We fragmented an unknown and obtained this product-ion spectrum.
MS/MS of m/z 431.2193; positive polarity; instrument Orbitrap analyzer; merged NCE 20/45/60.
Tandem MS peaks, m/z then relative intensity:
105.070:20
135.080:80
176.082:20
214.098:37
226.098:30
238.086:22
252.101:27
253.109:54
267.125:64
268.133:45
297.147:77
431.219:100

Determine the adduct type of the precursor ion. [M+H]+. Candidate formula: C24H26N6O2. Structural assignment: COc1ccc(C(C)Nc2nnc(-c3ccc(-n4cnc(C)c4)c(OC)n3)cc2C)cc1. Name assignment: A beta 42-IN-2.
